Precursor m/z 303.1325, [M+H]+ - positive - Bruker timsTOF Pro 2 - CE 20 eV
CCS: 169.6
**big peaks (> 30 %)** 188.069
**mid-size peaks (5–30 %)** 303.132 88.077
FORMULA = C14H17F3N2O2
FRAGMENTS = 188.069 C9H9F3N+, 88.077 C4H10NO+
GROUPS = amide; aniline nitrogen; benzene ring; morpholine; trifluoromethyl
SMILES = FC(F)(F)c1cc(NCC(=O)N2CCOCC2)ccc1C
